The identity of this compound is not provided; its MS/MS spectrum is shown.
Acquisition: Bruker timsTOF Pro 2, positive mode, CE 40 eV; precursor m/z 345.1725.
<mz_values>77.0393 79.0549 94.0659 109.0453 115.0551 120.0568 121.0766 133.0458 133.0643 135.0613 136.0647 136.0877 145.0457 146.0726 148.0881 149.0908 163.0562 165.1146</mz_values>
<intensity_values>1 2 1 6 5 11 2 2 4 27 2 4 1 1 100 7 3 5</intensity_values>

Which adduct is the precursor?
[M+H]+
Determine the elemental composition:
C18H21FN4O2
Translate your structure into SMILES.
O=C(CC=Cc1ccccc1F)NCC1CC(c2nnc[nH]2)CC1O
